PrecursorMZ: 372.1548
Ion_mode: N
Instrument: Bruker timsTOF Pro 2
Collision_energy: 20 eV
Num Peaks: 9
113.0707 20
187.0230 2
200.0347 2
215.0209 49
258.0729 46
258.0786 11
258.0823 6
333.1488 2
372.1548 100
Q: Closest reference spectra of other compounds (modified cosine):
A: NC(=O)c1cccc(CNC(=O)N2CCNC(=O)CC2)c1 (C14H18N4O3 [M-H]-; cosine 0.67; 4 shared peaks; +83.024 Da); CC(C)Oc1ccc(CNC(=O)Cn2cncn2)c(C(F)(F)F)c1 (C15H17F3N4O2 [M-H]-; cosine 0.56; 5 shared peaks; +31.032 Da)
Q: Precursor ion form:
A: [M-H]-
Q: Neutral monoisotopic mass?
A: 373.1613
Q: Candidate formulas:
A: C12H28FN5O3S2 (+0.8 ppm), C17H22F3N3O3 (+2.0 ppm), C13H29FN3O4PS (+5.5 ppm), C25H24ClN (+6.3 ppm); 76 CHNOPSFCl formulas within 10 ppm
Q: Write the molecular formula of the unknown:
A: C17H22F3N3O3
Q: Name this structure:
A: 2-methyl-3-oxo-N-{[4-(propan-2-yloxy)-2-(trifluoromethyl)phenyl]methyl}piperazine-1-carboxamide
Q: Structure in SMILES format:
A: CC(C)Oc1ccc(CNC(=O)N2CCNC(=O)C2C)c(C(F)(F)F)c1
